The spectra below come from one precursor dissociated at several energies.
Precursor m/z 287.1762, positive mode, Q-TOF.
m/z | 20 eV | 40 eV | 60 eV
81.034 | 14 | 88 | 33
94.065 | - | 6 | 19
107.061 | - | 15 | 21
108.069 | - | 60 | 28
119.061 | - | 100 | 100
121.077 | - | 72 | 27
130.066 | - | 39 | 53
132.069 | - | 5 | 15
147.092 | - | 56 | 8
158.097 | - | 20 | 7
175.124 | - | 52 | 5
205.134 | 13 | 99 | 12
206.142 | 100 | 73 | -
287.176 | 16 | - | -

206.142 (C12H18N2O+) is most intense at low collision energy but is overtaken by 119.061 (C7H7N2+) at high collision energy.
How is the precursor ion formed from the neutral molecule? [M+H]+
What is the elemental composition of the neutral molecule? C17H22N2O2
Resolved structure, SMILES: c1(N2CCC(CO)CC2)ccccc1NCc1ccco1
